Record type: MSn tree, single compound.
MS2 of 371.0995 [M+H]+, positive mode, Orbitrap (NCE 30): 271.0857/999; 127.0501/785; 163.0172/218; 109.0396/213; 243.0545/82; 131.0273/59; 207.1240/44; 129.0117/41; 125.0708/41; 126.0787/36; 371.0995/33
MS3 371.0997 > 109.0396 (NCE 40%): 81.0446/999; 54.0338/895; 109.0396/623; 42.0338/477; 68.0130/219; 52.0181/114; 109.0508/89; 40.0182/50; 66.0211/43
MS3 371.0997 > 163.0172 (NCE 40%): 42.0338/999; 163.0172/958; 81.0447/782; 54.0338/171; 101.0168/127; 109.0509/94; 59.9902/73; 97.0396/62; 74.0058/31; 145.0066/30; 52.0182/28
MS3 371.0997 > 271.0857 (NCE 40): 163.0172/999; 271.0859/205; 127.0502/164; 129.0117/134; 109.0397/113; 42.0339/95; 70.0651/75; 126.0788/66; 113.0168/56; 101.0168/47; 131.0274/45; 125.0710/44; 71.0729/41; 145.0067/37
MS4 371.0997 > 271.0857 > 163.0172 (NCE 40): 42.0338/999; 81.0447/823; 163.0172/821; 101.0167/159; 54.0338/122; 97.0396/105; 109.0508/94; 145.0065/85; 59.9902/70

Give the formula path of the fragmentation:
C12H18F3N4O4S+ -(C2H3F3O)-> C10H15N4O3S+
Q: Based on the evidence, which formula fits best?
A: C12H17F3N4O4S
Q: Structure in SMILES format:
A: Cn1cnc(S(=O)(=O)N2CCCN(C(=O)OCC(F)(F)F)CC2)c1
